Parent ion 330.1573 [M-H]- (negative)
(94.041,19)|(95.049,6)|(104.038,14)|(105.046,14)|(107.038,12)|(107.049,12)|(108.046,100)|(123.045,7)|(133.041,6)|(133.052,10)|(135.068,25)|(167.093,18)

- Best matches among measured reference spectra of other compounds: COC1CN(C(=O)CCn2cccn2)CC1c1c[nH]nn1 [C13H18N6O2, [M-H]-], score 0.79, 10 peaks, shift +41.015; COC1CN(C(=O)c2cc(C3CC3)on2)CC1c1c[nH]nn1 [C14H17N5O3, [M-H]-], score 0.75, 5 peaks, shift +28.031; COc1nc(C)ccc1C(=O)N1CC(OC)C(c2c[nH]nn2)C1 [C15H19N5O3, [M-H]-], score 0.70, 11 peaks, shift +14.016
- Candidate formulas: C16H21N5O3 (+0.4 ppm), C12H26FNO8 (+1.0 ppm), C10H27Cl2N7O (-2.5 ppm), C11H22ClN9O (+3.0 ppm), C9H26FN7OS2 (+6.5 ppm); 36 CHNOPSFCl formulas within 10 ppm
- Provide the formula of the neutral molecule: C16H21N5O3
- Which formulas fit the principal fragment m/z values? 135.068 C6H7N4-; 108.046 C6H6NO-; 94.041 C4H4N3-
- Top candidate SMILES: CCOc1nc(C)ccc1C(=O)N1CC(OC)C(c2c[nH]nn2)C1
- Instrument: Bruker timsTOF Pro 2
- CE: 60 eV
- Collision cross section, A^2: 185.0
